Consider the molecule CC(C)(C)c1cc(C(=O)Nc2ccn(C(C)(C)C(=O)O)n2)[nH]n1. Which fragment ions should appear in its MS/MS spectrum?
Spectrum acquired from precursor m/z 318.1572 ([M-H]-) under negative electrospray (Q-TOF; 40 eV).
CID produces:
strong (>30%): 108.0206 [C4H2N3O-] 232.1210 [C11H14N5O-] 166.0991 [C8H12N3O-] 123.0931 [C7H11N2-]
medium (5-30%): 191.0944
weak (<5%): 148.0899 [C8H10N3-] 81.0441
Collision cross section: 182.6
